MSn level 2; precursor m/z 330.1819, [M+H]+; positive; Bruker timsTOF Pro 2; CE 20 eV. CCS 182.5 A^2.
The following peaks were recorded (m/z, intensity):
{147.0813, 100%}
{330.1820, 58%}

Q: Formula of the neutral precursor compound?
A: C18H23N3O3
Q: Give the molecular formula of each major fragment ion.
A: 147.0813 C10H11O+
Q: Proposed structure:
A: Cc1nnc(C2CN(CCc3ccc4c(c3)CCO4)CC(C)O2)o1
Q: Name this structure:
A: (2R,6R)-4-[2-(2,3-dihydro-1-benzofuran-5-yl)ethyl]-2-methyl-6-(5-methyl-1,3,4-oxadiazol-2-yl)morpholine
